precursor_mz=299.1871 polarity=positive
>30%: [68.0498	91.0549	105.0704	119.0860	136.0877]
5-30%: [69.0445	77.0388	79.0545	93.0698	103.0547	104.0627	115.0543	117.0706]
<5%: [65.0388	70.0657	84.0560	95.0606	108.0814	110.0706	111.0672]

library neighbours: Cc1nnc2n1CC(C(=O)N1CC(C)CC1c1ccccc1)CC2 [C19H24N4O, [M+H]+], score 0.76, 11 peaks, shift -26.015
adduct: [M+H]+
formula: C17H22N4O
fragments: 136.0877 C7H10N3+, 105.0704 C8H9+, 68.0498 C4H6N+
diagnostic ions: 91.0549 = benzyl/tropylium, 77.0388 = phenyl
smiles: Cc1cccc(CCC(=O)NC2CCCn3nc(C)nc32)c1
name: N-{2-methyl-5H,6H,7H,8H-[1,2,4]triazolo[1,5-a]pyridin-8-yl}-3-(3-methylphenyl)propanamide
instrument: Bruker timsTOF Pro 2
collision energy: 60 eV
ccs: 166.8
